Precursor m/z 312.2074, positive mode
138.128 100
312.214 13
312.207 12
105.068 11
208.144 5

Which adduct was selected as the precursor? [M+H-CH3OH]+. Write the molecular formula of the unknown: C20H29N3O2. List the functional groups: methoxy; tertiary amine; benzene ring; pyrrolidine. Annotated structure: CCCC1(COC)CCCN1Cc1nc(Cc2ccccc2C)no1. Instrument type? Bruker timsTOF Pro 2. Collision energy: 20 eV. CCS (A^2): 175.4.
